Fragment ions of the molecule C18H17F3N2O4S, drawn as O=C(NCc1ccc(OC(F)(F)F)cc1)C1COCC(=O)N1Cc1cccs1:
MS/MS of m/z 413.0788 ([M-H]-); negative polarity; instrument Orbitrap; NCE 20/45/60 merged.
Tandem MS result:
major at m/z 82.995.
moderate at m/z 84.990; 138.037; 170.027; 413.077.
minor at m/z 196.043.
